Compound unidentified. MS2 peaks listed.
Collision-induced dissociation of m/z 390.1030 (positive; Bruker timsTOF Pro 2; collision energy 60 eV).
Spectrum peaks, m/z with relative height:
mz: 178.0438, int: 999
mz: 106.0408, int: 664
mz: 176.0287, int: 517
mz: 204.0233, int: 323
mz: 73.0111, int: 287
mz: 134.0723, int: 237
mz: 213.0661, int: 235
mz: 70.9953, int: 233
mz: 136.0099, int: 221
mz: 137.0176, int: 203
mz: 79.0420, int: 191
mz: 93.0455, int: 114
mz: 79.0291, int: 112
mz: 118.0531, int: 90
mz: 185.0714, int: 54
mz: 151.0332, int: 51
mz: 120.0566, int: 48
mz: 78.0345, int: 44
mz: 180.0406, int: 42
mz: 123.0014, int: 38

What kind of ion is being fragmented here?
[M+H]+
Elemental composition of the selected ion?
C20H16N5O2S+
Main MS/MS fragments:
204.0233 C9H6N3OS+; 178.0438 C8H8N3S+; 176.0287 C8H6N3S+
Formula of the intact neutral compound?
C20H15N5O2S
Groups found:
amide; benzene ring; pyridine; thiazole; pyrimidine
Annotated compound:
4-methyl-N-[4-(pyridin-3-yloxy)phenyl]-2-(pyrimidin-2-yl)-1,3-thiazole-5-carboxamide
What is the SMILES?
Cc1nc(-c2ncccn2)sc1C(=O)Nc1ccc(Oc2cccnc2)cc1
